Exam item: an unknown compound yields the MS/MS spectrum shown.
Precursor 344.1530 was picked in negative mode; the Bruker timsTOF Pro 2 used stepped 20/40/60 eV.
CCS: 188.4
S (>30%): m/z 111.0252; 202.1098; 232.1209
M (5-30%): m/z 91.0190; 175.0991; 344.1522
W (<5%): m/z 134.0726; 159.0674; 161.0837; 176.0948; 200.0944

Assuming [M-H]-, subtracting the adduct gives 344.1530 + 1.0073 = 345.1603 Da for the neutral.
Elemental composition C17H20FN5O2 (+0.5 ppm, RDBE 10), picked from 47 formulas within 10 ppm.
Fragment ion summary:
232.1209 C11H14N5O-, loss of C6H5FO
202.1098 C10H12N5-, loss of C7H7FO2
175.0991 C9H11N4-, loss of C8H8FNO2
111.0252 C6H4FO-, loss of C11H15N5O
91.0190 C6H3O-, loss of C11H16FN5O
Pieces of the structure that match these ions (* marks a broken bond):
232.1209 *CC(O)CNc1cc(C(C)C)nc2ncnn12
202.1098 *C(*)CNc1cc(C(C)C)nc2ncnn12
111.0252 *Oc1cccc(F)c1
91.0190 *Oc1cccc(*)c1
Spectrum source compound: CC(C)c1cc(NCC(O)COc2cccc(F)c2)n2ncnc2n1, C17H20FN5O2.
